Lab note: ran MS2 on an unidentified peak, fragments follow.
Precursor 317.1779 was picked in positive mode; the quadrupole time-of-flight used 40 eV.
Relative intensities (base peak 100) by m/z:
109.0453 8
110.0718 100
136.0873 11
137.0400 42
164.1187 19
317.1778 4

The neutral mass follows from [M+H]+ as 317.1779 - 1.0073 = 316.1706 Da.
Formula: C17H21FN4O, +2.2 ppm, RDBE 9 (one of 24 candidates at 10 ppm).
Fragment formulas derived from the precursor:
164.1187 C9H14N3+, loss of C8H8FNO
137.0400 C8H6FO+, loss of C9H16N4
136.0873 C7H10N3+, loss of C10H12FNO
110.0718 C5H8N3+, loss of C12H14FNO
109.0453 C7H6F+, loss of C10H16N4O; fluorobenzyl
Structural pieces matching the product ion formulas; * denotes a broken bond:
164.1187 *C1CCN(c2nccn2C)CC1
137.0400 *C(=O)c1ccc(C)c(F)c1
109.0453 *c1ccc(C)c(F)c1
Annotation: Cc1ccc(C(=O)NC2CCN(c3nccn3C)CC2)cc1F, C17H21FN4O
